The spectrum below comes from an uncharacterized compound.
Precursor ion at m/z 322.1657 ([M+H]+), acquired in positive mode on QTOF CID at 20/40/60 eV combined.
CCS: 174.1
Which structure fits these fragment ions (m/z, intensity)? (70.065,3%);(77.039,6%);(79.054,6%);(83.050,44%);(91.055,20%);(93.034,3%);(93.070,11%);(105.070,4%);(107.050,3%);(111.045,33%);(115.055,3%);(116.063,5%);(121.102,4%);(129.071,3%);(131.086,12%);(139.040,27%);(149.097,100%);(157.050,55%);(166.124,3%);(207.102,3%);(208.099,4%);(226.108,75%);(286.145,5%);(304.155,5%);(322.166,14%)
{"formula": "C17H23NO5", "groups": "amide, alcohol, pyrrolidine, furan", "smiles": "CCc1ccc(C2CCCN2C(=O)C2=CC(O)C(O)C(O)C2)o1"}
